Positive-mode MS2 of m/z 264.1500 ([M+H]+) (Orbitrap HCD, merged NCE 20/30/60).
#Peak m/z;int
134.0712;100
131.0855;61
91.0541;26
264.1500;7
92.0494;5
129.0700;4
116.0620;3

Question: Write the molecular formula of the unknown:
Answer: C17H17N3
Question: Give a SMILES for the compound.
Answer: c1ccc2c(c1)CCCC2Nc1nc2ccccc2[nH]1
